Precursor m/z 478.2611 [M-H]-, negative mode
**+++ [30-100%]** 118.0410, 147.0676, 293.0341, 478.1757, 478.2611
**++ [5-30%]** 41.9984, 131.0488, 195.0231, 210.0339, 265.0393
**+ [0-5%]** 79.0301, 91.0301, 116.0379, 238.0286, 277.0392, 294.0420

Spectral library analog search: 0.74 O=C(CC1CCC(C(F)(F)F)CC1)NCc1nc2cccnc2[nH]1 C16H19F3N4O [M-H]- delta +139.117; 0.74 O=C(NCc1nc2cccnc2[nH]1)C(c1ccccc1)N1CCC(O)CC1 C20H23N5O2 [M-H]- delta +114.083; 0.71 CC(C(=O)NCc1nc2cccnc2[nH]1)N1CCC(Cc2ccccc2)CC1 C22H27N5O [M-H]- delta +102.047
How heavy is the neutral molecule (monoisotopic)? 479.2697
Which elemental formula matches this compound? C27H34FN5O2
Class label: Androstane steroids
functional_groups: amide; lactam; pyridine; imidazole
Proposed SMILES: CN1C(=O)C(F)=CC2(C)C3CCC4(C)C(C(=O)NCc5nc6ncccc6[nH]5)CCC4C3CCC12
Instrument: Orbitrap ID-X, MSn scans merged into one pseudo-MS2
Which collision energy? NCE 20/40/45/60 merged
